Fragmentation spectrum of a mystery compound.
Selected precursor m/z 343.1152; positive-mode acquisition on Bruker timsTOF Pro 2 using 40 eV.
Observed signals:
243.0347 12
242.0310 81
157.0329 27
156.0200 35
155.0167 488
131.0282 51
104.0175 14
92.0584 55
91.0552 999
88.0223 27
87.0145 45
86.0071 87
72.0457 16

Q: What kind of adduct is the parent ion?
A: [M+H]+
Q: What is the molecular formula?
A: C15H22N2O3S2
Q: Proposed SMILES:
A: Cc1cccc(S(=O)(=O)N2CSCC2C(=O)NC(C)(C)C)c1
